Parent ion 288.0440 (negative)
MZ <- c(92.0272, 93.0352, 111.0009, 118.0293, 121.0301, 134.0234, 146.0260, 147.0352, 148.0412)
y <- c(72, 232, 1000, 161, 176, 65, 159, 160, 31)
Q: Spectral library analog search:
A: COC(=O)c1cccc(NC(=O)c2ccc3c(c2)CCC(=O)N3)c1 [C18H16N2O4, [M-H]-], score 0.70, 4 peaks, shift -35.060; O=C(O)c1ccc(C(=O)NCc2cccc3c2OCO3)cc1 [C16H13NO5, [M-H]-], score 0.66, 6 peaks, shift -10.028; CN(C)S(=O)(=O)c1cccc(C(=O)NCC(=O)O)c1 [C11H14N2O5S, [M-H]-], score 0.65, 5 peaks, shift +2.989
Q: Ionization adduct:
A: [M-H]-
Q: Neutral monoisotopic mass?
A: 289.0506
Q: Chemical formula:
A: C15H12ClNO3
Q: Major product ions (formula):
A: 121.0301 C7H5O2-, 111.0009 C6H4Cl-, 93.0352 C6H5O-
Q: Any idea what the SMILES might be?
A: O=C(NCc1ccc2c(c1)OCO2)c1ccc(Cl)cc1
Q: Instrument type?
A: Bruker timsTOF Pro 2
Q: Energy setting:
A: 40 eV
Q: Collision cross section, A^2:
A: 169.6
